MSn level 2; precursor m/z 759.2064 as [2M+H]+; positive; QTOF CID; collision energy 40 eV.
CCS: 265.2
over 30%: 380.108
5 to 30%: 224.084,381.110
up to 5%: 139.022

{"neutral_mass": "379.0991", "precursor_ion": "C40H35N6O6S2+", "formula": "C20H17N3O3S", "rdbe": "14", "name": "2-{[4-(4-methylbenzenesulfonyl)phenyl]methyl}-2H,3H-[1,2,4]triazolo[4,3-a]pyridin-3-one", "smiles": "c1cc(Cn2nc3ccccn3c2=O)ccc1S(=O)(=O)c1ccc(C)cc1"}
